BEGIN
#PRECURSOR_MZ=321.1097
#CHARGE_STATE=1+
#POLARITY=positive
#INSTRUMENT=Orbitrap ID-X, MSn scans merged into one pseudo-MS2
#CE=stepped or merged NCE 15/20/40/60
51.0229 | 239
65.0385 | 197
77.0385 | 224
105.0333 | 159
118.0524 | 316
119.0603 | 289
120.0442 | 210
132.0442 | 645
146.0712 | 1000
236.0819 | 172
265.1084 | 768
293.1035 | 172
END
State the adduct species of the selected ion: [M+H]+. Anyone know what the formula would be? C16H12N6O2. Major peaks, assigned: 146.0712 C8H8N3+, 119.0603 C7H7N2+, 118.0524 C7H6N2+, 77.0385 C6H5+. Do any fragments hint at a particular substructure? 77.0385 = phenyl. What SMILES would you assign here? O=C(Cn1nnc2ccccc2c1=O)Nc1nc2ccccc2[nH]1.
